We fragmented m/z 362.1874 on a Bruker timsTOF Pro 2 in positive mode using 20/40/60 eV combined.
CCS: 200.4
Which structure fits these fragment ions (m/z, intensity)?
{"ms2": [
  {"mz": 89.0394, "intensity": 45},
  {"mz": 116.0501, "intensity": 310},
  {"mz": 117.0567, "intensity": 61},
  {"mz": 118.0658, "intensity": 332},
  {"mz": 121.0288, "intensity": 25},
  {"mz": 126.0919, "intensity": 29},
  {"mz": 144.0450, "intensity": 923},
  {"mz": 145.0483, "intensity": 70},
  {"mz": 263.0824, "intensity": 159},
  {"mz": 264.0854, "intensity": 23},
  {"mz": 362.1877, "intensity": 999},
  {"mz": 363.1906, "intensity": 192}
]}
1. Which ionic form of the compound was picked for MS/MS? [M+H]+
2. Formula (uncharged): C22H23N3O2
3. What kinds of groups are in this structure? amide, benzene ring, pyridine, piperidine
4. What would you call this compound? N-[4-(4-methylpiperidine-1-carbonyl)phenyl]indolizine-2-carboxamide
5. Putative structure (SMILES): CC1CCN(C(=O)c2ccc(NC(=O)c3cc4ccccn4c3)cc2)CC1
